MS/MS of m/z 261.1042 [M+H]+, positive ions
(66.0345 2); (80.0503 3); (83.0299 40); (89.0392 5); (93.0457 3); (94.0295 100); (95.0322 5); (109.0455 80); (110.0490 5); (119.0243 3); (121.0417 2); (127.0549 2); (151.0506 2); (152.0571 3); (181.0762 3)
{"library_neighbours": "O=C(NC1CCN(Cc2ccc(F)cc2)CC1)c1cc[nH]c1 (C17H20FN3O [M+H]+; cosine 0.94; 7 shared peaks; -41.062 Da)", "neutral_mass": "260.0961", "formula": "C14H13FN2O2", "smiles": "COC(=O)c1cncc(NCc2ccc(F)cc2)c1", "instrument": "Bruker timsTOF Pro 2", "collision_energy": "60 eV", "ccs": "163.6"}
